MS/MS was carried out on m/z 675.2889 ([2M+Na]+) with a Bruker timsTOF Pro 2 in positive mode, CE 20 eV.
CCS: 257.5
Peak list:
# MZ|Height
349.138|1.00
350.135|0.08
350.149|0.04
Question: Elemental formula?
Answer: C16H18N6O2
Question: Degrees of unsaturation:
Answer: 11
